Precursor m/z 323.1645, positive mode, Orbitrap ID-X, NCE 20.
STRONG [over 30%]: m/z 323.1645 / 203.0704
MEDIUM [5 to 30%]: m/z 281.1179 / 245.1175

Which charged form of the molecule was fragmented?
[M+H]+
Formulas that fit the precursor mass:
C21H22O3 (+1.0 ppm), C14H28ClN2O2P (-1.5 ppm), C15H28Cl2N2O (-2.0 ppm), C13H26N2O5S (+3.0 ppm); 17 CHNOPSFCl formulas within 5 ppm
Which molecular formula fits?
C21H22O3
Top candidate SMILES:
Cc1c(Cc2ccccc2)c(=O)oc2c(C)c(OC(C)C)ccc12
